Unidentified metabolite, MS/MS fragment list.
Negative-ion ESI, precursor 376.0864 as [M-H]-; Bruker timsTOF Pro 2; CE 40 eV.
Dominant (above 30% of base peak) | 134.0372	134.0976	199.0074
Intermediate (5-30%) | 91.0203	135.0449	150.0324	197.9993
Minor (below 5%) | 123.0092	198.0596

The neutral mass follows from [M-H]- as 376.0864 + 1.0073 = 377.0937 Da.
Q: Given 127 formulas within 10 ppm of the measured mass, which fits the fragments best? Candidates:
C16H13F2N5O4 +0.3 ppm, 100%
C11H19N7O4S2 -0.8 ppm, 100%
C18H19NO6S +1.0 ppm, 100%
Candidates C18H19NO6S and C16H13F2N5O4 explain the spectrum equally; C18H19NO6S is correct (+1.0 ppm, RDBE 10).
Assigned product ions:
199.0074 C8H7O4S-, loss of C10H11NO2
197.9993 C8H6O4S-, loss of C10H12NO2
150.0324 C8H6O3-, loss of C10H12NO3S
135.0449 C8H7O2-, loss of C10H11NO4S
134.0976 C9H12N-, loss of C9H6O6S
134.0372 C8H6O2-, loss of C10H12NO4S
91.0203 C6H3O-, loss of C12H15NO5S
Each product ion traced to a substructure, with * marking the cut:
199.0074 *c1cc(S(*)(=O)=O)cc2c1OCCO2
197.9993 *c1cc(S(*)(=O)=O)cc2c1OCCO2
135.0449 *c1cc(*)c2c(c1)OCCO2
134.0976 *N(C)c1cc(C)cc(C)c1
Match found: C18H19NO6S / Cc1cc(C)cc(N(C)S(=O)(=O)c2cc3c(c(C(=O)O)c2)OCCO3)c1
